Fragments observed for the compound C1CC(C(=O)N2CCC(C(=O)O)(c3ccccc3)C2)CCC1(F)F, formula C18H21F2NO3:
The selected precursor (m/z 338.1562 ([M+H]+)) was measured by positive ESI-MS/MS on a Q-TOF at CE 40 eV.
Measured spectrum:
77.039 <3>, 79.055 <7> [C6H7+], 99.061 <49> [C6H8F+], 119.067 <2> [C6H9F2+], 144.082 <3> [C7H11FNO+], 146.097 <100>, 192.103 <22>, 272.145 <9> [C17H19FNO+], 318.151 <5> [C18H21FNO3+]
